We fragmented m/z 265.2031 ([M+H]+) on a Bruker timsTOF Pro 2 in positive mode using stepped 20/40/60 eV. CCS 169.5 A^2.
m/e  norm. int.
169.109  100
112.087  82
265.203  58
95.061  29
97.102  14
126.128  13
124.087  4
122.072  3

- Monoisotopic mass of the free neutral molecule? 264.1950
- Which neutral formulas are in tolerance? C14H24N4O (+3.1 ppm), C13H29ClN2O (-3.9 ppm), C13H28O5 (+8.1 ppm), C7H21FN10 (+8.9 ppm); 7 CHNOPSFCl formulas within 10 ppm
- Which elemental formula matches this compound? C14H24N4O
- Which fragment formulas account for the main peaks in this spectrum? 169.109 C7H13N4O+; 126.128 C8H16N+; 112.087 C5H10N3+; 97.102 C7H13+; 95.061 C5H7N2+
- Double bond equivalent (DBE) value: 5
- Which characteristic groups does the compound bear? amide, secondary amine, pyrazole
- Molecular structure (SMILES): Cc1n[nH]c(C)c1NC(=O)CNC1CCCC1(C)C
